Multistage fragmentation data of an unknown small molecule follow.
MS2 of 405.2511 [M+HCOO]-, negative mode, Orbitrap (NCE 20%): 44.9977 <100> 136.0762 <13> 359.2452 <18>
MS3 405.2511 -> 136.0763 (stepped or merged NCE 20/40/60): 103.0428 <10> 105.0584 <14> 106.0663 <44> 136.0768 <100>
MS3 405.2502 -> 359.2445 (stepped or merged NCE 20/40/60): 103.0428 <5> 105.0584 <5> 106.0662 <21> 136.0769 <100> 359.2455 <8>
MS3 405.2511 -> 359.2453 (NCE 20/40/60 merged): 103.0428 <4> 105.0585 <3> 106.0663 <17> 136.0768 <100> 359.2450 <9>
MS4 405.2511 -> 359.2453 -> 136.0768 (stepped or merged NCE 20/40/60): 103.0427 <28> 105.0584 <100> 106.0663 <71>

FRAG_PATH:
C21H33N4O4- -(C13H23N3O3)-> C8H10NO-
C21H33N4O4- -(CH2O2)-> C20H31N4O2- -(C12H21N3O)-> C8H10NO-
Give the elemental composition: C20H32N4O2
Which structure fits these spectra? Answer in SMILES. COCc1cccc(NC(=O)NC2CCN(C3CCN(C)CC3)CC2)c1
